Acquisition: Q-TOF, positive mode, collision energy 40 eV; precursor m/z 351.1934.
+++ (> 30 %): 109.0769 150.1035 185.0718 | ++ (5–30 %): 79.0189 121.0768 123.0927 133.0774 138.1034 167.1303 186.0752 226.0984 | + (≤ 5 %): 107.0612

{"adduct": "[M+H]+", "formula": "C19H22N6O", "groups": "amide, primary amine, benzene ring, pyrrolidine, imidazole, pyrazole", "smiles": "c1c(Cc2ccccc2)n[nH]c1C(=O)N1CC(N)C(c2cncn2C)C1", "name": "rac-(3R,4S)-1-(3-benzyl-1H-pyrazole-5-carbonyl)-4-(1-methyl-1H-imidazol-5-yl)pyrrolidin-3-amine"}
